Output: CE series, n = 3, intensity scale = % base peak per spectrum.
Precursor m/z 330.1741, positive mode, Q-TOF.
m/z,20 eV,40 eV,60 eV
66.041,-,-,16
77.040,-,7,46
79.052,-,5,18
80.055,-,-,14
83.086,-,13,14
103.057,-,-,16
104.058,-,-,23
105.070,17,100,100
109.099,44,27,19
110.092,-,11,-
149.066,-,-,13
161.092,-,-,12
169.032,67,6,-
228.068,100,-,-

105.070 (C8H9+) becomes the base peak at high energy, while 228.068 (C10H14NO3S+) holds that role at low energy.
Adduct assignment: [M+H]+. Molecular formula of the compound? C16H27NO4S. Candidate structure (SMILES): Cc1ccc(C)c(S(=O)(=O)NC(CO)CC(O)C(C)(C)C)c1. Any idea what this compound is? N-(1,4-dihydroxy-5,5-dimethylhexan-2-yl)-2,5-dimethylbenzene-1-sulfonamide.
